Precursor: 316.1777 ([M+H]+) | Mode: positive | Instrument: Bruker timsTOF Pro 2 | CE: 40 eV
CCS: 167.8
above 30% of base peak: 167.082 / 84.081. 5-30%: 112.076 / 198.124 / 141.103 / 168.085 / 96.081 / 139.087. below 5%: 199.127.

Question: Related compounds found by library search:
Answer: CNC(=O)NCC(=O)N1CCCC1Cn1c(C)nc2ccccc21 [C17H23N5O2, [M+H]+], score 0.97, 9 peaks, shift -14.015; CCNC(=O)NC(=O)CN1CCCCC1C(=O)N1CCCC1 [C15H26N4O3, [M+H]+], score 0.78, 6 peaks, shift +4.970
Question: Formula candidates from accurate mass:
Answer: C13H22FN5O3 (-0.8 ppm), C16H21N5O2 (+2.9 ppm), C21H21N3 (-9.9 ppm); 24 CHNOPSFCl formulas within 10 ppm
Question: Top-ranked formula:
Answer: C16H21N5O2
Question: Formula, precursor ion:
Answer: C16H22N5O2+
Question: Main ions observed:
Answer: 167.082 C8H11N2O2+, 112.076 C6H10NO+, 84.081 C5H10N+
Question: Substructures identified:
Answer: amide, urea, benzene ring, pyrrolidine, imidazole
Question: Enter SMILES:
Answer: CNC(=O)NCC(=O)N1CCCC1Cn1cnc2ccccc21
Question: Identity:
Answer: 1-(2-{2-[(1H-1,3-benzodiazol-1-yl)methyl]pyrrolidin-1-yl}-2-oxoethyl)-3-methylurea
